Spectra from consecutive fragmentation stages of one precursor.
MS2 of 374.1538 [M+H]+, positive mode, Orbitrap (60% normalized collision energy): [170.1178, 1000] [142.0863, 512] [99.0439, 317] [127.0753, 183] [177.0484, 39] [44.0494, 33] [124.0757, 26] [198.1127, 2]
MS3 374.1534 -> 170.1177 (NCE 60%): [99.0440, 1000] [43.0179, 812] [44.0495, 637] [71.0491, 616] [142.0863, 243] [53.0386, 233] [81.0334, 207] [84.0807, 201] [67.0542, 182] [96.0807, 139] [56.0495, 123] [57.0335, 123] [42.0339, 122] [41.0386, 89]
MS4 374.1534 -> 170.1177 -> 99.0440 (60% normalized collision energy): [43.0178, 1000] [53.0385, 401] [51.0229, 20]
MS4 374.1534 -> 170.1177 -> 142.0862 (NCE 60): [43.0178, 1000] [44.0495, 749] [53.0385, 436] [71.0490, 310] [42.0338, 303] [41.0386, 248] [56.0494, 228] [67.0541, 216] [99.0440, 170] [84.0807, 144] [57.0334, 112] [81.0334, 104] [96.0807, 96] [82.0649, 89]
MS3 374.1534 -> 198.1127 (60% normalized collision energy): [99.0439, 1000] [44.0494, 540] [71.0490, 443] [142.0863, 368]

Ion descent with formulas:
C19H24N3O3S+ -(C10H8N2OS)-> C9H16NO2+ -(C4H9N)-> C5H7O2+
C19H24N3O3S+ -(C10H8N2OS)-> C9H16NO2+ -(C2H4)-> C7H12NO2+
C19H24N3O3S+ -(C9H8N2S)-> C10H16NO3+
Q: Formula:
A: C19H23N3O3S
Q: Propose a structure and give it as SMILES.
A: C(C(=O)Nc1nc(-c2ccccc2)cs1)N1CCCC(C(=O)OCC)C1
